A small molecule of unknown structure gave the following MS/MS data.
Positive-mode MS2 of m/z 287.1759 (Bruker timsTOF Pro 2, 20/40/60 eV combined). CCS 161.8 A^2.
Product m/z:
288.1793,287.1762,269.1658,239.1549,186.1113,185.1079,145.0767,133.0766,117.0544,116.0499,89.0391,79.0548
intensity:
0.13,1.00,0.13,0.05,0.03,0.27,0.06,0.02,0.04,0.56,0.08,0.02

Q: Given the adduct [M+H]+, what is the neutral mass? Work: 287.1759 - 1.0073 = 286.1686 Da.
Got 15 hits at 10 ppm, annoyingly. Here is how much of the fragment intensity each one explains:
C8H24FN6O2P +1.3 ppm, 38%
C17H22N2O2 +1.7 ppm, 86%
C7H20F2N8O2 +3.1 ppm, 36%
In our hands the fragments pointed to C17H22N2O2: +1.7 ppm, RDBE 8.
Fragment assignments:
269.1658 C17H21N2O+, loss of water (H2O)
239.1549 C16H19N2+, loss of CH4O2
185.1079 C12H13N2+, loss of C5H10O2
145.0767 C9H9N2+, loss of C8H14O2
116.0499 C8H6N+, loss of C9H17NO2
89.0391 C7H5+, loss of C10H18N2O2
Confirmed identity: 2-{[2-(4-hydroxyoxan-3-yl)pyrrolidin-1-yl]methyl}benzonitrile, C17H22N2O2, N#Cc1ccccc1CN1CCCC1C1COCCC1O
